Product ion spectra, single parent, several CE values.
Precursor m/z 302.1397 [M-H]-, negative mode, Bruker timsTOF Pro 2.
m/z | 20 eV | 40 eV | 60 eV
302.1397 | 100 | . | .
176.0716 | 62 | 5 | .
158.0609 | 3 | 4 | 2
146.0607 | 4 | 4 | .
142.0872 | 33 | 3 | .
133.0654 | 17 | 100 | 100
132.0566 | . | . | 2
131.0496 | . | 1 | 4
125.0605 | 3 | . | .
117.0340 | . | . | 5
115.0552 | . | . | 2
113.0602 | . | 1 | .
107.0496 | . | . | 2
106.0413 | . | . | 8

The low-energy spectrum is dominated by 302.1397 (C17H20NO4-), the high-energy spectrum by 133.0654 (C9H9O-).
{"formula": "C17H21NO4", "smiles": "O=C(O)C(CNC(=O)C1COc2ccccc2C1)CC1CC1"}
